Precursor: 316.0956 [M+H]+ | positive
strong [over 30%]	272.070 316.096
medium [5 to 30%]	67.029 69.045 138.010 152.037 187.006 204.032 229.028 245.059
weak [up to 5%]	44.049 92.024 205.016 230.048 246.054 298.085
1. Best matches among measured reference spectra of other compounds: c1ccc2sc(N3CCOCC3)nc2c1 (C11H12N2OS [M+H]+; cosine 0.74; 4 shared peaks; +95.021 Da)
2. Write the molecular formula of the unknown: C15H14ClN5O
3. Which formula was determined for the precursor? C15H15ClN5O+
4. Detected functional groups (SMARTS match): nitrile; benzene ring; morpholine; pyrimidine; aryl chloride
5. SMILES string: N#Cc1c(N)nc(N2CCOCC2)nc1-c1ccc(Cl)cc1
6. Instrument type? Orbitrap ID-X, MSn scans merged into one pseudo-MS2
7. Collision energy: merged NCE 20/40/45/60
